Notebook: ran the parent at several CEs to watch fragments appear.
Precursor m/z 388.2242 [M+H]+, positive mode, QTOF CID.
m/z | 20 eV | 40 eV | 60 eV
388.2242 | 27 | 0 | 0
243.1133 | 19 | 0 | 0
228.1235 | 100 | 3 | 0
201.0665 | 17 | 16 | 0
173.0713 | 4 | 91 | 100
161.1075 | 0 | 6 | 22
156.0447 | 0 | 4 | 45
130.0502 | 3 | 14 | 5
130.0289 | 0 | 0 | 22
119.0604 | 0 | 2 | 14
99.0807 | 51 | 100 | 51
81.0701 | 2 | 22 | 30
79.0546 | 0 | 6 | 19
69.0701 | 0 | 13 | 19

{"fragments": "243.1133 C14H15N2O2+, 201.0665 C11H9N2O2+, 173.0713 C10H9N2O+, 161.1075 C10H13N2+, 156.0447 C10H6NO+, 130.0289 C8H4NO+, 119.0604 C7H7N2+, 99.0807 C6H11O+", "formula": "C21H29N3O4", "smiles": "CON(CC1CCOCC1)C(=O)CCc1nc(-c2ccc(C(C)C)cc2)no1", "name": "N-methoxy-N-[(oxan-4-yl)methyl]-3-{3-[4-(propan-2-yl)phenyl]-1,2,4-oxadiazol-5-yl}propanamide"}
